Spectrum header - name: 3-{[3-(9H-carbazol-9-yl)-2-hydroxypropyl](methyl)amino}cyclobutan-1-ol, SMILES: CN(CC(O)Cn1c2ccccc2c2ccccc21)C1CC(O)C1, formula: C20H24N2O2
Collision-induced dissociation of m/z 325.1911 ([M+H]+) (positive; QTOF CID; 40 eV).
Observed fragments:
high [>30%]: [180.082]
mid [5-30%]: [114.092 / 206.097]
low [<5%]: [88.076 / 158.118 / 191.073]
